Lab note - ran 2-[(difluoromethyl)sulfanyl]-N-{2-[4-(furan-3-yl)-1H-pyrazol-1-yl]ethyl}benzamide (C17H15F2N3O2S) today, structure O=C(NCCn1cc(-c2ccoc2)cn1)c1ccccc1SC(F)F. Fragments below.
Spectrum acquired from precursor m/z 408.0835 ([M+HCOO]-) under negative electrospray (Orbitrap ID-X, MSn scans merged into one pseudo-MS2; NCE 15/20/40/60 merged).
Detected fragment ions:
```
44.9976 ... 2
77.0397 ... 4 "C6H5-"
109.0119 ... 2 "C6H5S-"
132.0330 ... 2 "C7H4N2O-"
133.0407 ... 100 "C7H5N2O-"
178.0330 ... 7 "C9H8NOS-"
312.0812 ... 29 "C16H14N3O2S-"
362.0783 ... 4 "C17H14F2N3O2S-"
```
